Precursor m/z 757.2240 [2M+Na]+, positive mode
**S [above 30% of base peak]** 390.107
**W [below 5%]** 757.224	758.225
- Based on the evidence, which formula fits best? C19H17N3O5
- Which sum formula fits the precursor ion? C38H34N6NaO10+
- Assigned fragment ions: 390.107 C19H17N3NaO5+
- Which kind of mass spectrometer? Bruker timsTOF Pro 2
- CE: 20 eV
- Collision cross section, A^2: 280.4
